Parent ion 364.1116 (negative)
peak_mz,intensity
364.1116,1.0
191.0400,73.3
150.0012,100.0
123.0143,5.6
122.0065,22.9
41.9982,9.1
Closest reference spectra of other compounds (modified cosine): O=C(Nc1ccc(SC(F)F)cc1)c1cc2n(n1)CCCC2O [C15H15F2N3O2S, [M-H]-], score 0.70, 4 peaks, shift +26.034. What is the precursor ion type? [M-H]-. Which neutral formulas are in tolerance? C12H23N5O4S2 (-0.7 ppm), C20H19N3O2S (-2.5 ppm), C13H24F4NO2PS (-3.5 ppm), C13H24N3O5PS (+4.0 ppm); 52 CHNOPSFCl formulas within 5 ppm. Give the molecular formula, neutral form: C20H19N3O2S. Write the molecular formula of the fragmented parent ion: C20H18N3O2S-. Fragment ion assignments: 191.0400 C10H9NOS-; 150.0012 C7H4NOS-; 122.0065 C6H4NS-. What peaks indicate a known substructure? 41.9982 = cyanate. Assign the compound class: Benzenoids > Benzene and substituted derivatives > Anilides. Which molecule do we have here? N-[4-({[5-(2-METHYLPHENYL)-1,3,4-OXADIAZOL-2-YL]METHYL}SULFANYL)PHENYL]CYCLOPROPANECARBOXAMIDE. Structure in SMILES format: Cc1ccccc1-c1nnc(CSc2ccc(NC(=O)C3CC3)cc2)o1. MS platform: Orbitrap ID-X, MSn scans merged into one pseudo-MS2. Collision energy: stepped or merged NCE 20/30/40/60.
